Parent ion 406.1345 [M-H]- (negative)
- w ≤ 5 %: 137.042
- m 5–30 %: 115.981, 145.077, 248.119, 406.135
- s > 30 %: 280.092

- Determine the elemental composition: C21H21N5O2S
- Present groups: amide, imide, urea, thioether, benzene ring
- 2D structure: Cc1ccc(-n2c(SCC(=O)N3CCNC3=O)nnc2-c2ccccc2)cc1C
- Which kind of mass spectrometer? Bruker timsTOF Pro 2
- Which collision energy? stepped 20/40/60 eV
- CCS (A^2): 195.0
